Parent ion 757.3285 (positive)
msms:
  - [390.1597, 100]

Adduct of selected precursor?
[2M+Na]+
Formula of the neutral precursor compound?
C21H22FN3O2
Can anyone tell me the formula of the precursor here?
C42H44F2N6NaO4+
Instrument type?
Bruker timsTOF Pro 2
CE:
60 eV
Collision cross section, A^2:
275.4
